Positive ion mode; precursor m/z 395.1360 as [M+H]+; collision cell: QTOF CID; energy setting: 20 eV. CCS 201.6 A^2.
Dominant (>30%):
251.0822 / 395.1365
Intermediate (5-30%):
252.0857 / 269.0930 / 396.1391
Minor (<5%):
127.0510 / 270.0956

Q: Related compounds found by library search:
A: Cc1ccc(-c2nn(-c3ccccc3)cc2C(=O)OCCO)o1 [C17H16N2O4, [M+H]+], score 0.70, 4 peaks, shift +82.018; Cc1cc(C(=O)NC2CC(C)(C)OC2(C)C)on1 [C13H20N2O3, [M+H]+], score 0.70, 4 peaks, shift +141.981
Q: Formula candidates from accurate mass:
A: C14H24Cl2N6O3 (+0.1 ppm), C20H18N4O5 (+2.5 ppm), C23H23ClN2S (+4.3 ppm); 163 CHNOPSFCl formulas within 10 ppm
Q: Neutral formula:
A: C20H18N4O5
Q: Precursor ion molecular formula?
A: C20H19N4O5+
Q: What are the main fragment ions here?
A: 269.0930 C15H13N2O3+, 251.0822 C15H11N2O2+
Q: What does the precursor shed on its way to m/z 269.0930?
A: C5H6N2O2
Q: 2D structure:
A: Cc1ccc(-c2nn(-c3ccccc3)cc2C(=O)OCC(=O)N2CCNC2=O)o1
